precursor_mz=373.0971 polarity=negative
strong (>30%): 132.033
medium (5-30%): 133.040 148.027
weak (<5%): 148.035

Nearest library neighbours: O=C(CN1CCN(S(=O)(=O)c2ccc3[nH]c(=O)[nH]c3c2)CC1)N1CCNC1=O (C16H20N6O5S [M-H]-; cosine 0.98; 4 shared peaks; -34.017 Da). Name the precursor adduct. [M-H]-. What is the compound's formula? C17H18N4O4S. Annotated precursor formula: C17H17N4O4S-. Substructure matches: sulfonamide; benzene ring; pyridine; pyrrolidine; imidazole. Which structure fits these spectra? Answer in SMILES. Cc1ncccc1OC1CCN(S(=O)(=O)c2ccc3[nH]c(=O)[nH]c3c2)C1. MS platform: Bruker timsTOF Pro 2. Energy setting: 60 eV. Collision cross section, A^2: 183.4.
